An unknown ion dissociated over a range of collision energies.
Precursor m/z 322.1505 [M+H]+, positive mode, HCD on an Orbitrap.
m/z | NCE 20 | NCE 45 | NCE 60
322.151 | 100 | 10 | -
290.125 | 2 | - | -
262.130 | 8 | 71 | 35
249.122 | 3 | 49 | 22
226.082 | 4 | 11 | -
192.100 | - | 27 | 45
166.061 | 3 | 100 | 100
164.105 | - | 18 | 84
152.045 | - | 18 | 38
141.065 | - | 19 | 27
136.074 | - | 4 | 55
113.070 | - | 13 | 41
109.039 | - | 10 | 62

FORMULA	C14H19N5O4
SMILES	COC(=O)Cn1c(N2CCCC2)nc2c1c(=O)n(C)c(=O)n2C
